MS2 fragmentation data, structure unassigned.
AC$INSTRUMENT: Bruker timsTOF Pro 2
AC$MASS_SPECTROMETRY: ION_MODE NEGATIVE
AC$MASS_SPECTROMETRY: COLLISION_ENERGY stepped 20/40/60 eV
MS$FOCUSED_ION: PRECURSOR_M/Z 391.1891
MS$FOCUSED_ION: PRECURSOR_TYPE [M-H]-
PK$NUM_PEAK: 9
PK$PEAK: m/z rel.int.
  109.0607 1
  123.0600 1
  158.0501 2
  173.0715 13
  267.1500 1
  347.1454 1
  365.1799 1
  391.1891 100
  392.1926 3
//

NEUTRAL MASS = 392.1961
PRECURSOR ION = C21H23N6O2-
FRAGMENTS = 173.0715 C10H9N2O-
FORMULA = C21H24N6O2
RDBE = 13
GROUPS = amide; benzene ring; piperidine; imidazole
SMILES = Cc1ccc(N2CCCC(NC(=O)c3ccc(-n4c(C)c[nH]c4=O)cc3)C2)nn1
NAME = 4-(5-methyl-2-oxo-2,3-dihydro-1H-imidazol-1-yl)-N-[1-(6-methylpyridazin-3-yl)piperidin-3-yl]benzamide
